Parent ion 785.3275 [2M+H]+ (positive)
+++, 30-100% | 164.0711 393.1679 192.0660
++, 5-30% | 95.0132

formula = C20H20N6O3
smiles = O=C(Nc1cccc(-c2nnnn2C2CC2)c1)C1CCCN1C(=O)c1ccco1
instrument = Bruker timsTOF Pro 2
collision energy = 20/40/60 eV combined
ccs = 274.3
